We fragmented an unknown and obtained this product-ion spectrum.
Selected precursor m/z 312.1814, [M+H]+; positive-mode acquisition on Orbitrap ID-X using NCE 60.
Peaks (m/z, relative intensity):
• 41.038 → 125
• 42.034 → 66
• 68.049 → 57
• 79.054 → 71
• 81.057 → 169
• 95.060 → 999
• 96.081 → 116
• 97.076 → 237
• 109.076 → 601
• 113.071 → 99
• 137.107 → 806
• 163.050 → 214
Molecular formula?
C17H21N5O
Q: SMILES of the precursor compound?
c1(C(=O)N(C)Cc2cc(C)nn2CCC)cn2ccccc2n1
